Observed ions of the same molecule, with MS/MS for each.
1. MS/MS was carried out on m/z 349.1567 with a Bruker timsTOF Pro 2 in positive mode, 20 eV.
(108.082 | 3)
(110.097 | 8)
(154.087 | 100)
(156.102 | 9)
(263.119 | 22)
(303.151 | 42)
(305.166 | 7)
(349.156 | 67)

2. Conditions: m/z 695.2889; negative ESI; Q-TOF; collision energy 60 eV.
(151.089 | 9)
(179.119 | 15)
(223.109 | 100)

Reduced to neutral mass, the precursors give 348.1494 from 349.1567 as [M+H]+, 348.1481 from 695.2889 as [2M-H]-.
Formula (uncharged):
C18H21FN2O4
Fragment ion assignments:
from the [M+H]+ precursor, 303.151 C17H20FN2O2+, 263.119 C14H16FN2O2+, 156.102 C8H14NO2+, 154.087 C8H12NO2+, 110.097 C7H12N+
Assigned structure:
O=C(O)C1CCC(C(=O)N2CCOc3ccc(F)cc3C2)N1C1CC1
